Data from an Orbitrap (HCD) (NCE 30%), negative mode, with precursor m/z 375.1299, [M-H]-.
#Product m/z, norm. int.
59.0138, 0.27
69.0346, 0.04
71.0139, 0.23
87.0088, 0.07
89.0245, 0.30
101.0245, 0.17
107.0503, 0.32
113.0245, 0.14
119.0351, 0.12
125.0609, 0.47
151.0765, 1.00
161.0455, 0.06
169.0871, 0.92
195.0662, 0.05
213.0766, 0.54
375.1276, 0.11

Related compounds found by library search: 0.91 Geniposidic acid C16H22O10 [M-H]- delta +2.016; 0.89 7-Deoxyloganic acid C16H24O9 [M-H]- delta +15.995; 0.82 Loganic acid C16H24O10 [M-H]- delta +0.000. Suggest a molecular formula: C16H24O10. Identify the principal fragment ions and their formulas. 213.0766 C10H13O5-; 169.0871 C9H13O3-; 151.0765 C9H11O2-; 125.0609 C7H9O2-; 107.0503 C7H7O-. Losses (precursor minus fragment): C6H10O5 (an anhydrohexose) to 213.0766. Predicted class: Prenol lipids / Terpene glycosides. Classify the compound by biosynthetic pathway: Terpenoids > Monoterpenoids > Iridoids monoterpenoids. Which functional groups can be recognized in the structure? carboxylic acid, alcohol, glycoside. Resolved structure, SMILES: CC1(O)CCC2C(C(=O)O)=COC(OC3OC(CO)C(O)C(O)C3O)C21. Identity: Mussaenosidic acid. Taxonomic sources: Cistanche tubulosa, Cistanche phelypaea, Utricularia australis and others.
